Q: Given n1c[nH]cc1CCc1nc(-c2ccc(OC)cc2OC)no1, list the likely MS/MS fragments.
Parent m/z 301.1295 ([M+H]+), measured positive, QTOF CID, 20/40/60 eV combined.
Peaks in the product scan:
+++ [over 30%]: 81.045 / 123.056 | ++ [5 to 30%]: 95.061
CCS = 171.6
